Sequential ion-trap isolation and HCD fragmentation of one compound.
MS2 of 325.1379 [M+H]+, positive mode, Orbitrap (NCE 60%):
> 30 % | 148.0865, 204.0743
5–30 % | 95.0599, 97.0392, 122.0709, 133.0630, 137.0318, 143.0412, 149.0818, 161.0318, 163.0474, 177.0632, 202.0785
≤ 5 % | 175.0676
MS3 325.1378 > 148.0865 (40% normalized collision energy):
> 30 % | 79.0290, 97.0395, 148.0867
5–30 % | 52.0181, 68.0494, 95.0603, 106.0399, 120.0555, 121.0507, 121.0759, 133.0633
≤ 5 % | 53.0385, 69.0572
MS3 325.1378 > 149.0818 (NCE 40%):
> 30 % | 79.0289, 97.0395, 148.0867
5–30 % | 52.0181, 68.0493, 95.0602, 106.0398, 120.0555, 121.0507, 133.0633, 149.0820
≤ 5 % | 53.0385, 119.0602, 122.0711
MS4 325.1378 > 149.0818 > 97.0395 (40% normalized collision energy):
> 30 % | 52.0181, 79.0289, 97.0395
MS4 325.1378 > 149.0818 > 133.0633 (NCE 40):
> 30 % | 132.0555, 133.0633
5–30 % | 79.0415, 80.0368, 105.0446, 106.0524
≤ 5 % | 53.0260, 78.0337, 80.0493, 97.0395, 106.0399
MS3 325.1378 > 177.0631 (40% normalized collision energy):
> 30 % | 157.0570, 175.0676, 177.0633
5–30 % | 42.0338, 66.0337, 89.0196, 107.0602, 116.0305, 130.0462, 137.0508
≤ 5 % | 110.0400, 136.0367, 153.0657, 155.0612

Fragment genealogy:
C14H16F3N6+ -(C6H6F3N3)-> C8H10N3+
C14H16F3N6+ -(C7H7F3N2)-> C7H9N4+ -(H2N)-> C7H7N3+
FORMULA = C14H15F3N6
SMILES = Cc1nc(N2CCN(c3cnccn3)CC2)cc(C(F)(F)F)n1
